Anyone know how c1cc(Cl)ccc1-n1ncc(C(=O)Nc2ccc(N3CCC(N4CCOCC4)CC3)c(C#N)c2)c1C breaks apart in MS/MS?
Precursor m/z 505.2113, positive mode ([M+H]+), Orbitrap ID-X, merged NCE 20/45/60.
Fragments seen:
55.0542 17 C4H7+
152.0262 8
193.0528 11 C10H10ClN2+
201.1023 7
219.0322 100 C11H8ClN2O+
226.0978 15 C13H12N3O+
418.1427 38 C23H21ClN5O+
505.2109 27 C27H30ClN6O2+
